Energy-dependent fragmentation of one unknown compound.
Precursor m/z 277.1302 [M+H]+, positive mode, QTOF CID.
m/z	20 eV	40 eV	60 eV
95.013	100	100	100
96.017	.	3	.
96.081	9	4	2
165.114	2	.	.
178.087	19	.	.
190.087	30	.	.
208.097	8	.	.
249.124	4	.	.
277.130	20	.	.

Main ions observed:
190.087 C11H12NO2+, 178.087 C10H12NO2+, 95.013 C5H3O2+
What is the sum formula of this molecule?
C13H16N4O3
In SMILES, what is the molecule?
O=C(c1ccoc1)N1CCCC(O)(Cn2ccnn2)C1
